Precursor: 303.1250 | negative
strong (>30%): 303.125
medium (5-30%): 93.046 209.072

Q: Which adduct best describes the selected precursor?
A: [M-H]-
Q: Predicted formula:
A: C18H16N4O
Q: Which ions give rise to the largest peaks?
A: 209.072 C13H9N2O-; 93.046 C5H5N2-
Q: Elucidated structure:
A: Cc1nnccc1C(=O)Nc1ccc(Cc2ccncc2)cc1
Q: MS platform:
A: Orbitrap ID-X
Q: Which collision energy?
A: 20% (normalized)
